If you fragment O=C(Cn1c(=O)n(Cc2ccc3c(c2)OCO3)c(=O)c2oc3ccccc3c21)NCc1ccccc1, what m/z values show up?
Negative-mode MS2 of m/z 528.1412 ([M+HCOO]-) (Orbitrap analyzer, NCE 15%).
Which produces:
305.0924 29 C18H13N2O3-
349.0822 90 C19H13N2O5-
482.1356 100 C27H20N3O6-
